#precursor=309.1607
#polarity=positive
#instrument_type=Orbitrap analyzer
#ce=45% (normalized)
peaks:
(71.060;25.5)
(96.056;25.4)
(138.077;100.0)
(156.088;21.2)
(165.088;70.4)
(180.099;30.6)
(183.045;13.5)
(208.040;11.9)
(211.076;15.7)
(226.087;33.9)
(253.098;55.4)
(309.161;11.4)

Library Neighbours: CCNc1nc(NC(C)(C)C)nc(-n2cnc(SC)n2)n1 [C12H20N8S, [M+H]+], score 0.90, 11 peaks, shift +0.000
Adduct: [M+H]+
Neutral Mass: 308.1532
Candidate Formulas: C13H26Cl2N4 (-0.1 ppm), C12H20N8S (+0.8 ppm), C17H25O3P (-2.3 ppm), C11H21F5N2O2 (+3.6 ppm), C13H22F2N2O4 (-4.3 ppm); 13 CHNOPSFCl formulas within 5 ppm
Formula: C12H20N8S
Name: N4-(BUTAN-2-YL)-N2,N2-DIMETHYL-6-[3-(METHYLSULFANYL)-1H-1,2,4-TRIAZOL-1-YL]-1,3,5-TRIAZINE-2,4-DIAMINE
Smiles: CCC(C)Nc1nc(N(C)C)nc(-n2cnc(SC)n2)n1
